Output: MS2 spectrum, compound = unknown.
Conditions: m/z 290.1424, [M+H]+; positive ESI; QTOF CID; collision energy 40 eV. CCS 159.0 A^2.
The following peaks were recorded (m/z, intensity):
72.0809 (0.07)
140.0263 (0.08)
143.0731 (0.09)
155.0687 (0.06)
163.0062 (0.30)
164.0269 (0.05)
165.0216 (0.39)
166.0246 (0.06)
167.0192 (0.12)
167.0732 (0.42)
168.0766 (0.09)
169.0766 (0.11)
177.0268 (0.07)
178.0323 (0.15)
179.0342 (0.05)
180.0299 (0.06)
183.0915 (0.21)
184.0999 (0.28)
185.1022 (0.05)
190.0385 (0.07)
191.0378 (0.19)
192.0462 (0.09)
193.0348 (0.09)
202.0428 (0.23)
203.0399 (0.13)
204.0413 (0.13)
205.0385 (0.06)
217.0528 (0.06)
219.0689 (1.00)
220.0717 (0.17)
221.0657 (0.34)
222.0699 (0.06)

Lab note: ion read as [M+H]+, so M = 290.1424 - 1.0073 = 289.1351 Da.
Exam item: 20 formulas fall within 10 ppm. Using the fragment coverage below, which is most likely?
C11H17F2N5O2 +0.3 ppm, 66%
C13H23NO4S +1.2 ppm, 47%
C16H20ClN3 +1.9 ppm, 66%
C14H16FN5O +4.3 ppm, 51%
Result: C16H20ClN3 (+1.9 ppm, RDBE 8). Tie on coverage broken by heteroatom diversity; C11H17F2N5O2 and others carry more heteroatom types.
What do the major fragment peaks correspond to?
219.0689 C12H12ClN2+, loss of pyrrolidine (C4H9N)
202.0428 C12H9ClN+, loss of C4H12N2
184.0999 C12H12N2+, loss of C4H9ClN
183.0915 C12H11N2+, loss of C4H10ClN
167.0732 C12H9N+, loss of C4H12ClN2
165.0216 C8H6ClN2+, loss of C8H15N
163.0062 C8H4ClN2+, loss of C8H17N
Substructures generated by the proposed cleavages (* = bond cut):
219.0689 *C1CCN(c2c(Cl)cccc2C#N)CC1
184.0999 *c1cccc(C#N)c1N1CCC(*)CC1
183.0915 *c1cccc(C#N)c1N1CCC(*)CC1
The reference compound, N#Cc1cccc(Cl)c1N1CCC(N2CCCC2)CC1, has the formula C16H20ClN3.
